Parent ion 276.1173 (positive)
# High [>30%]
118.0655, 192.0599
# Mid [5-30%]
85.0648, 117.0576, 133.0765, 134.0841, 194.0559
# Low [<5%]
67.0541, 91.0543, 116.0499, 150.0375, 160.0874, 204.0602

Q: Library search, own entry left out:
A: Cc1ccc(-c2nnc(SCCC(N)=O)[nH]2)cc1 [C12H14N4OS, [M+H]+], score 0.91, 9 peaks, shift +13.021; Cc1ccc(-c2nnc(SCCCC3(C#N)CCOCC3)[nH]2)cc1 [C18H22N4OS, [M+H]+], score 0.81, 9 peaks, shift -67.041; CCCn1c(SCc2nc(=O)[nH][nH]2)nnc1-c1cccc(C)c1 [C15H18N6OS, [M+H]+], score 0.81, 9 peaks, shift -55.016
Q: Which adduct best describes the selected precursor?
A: [M+H]+
Q: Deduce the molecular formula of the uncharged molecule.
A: C14H17N3OS
Q: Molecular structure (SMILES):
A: Cc1ccc(-c2nnc(SCC3CCCO3)[nH]2)cc1
Q: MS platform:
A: Bruker timsTOF Pro 2
Q: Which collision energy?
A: 40 eV
Q: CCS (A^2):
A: 162.8
